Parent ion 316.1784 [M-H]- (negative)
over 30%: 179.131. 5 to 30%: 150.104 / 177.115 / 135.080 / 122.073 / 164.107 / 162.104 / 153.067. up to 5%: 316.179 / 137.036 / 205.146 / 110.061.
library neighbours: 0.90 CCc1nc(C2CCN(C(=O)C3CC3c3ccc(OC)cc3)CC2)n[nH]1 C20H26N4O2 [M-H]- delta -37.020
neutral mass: 317.1852
formula: C16H23N5O2
smiles: CCc1nc(C2CCN(C(=O)c3c(C)noc3CC)CC2)n[nH]1
instrument: Bruker timsTOF Pro 2
collision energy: 40 eV
ccs: 182.8
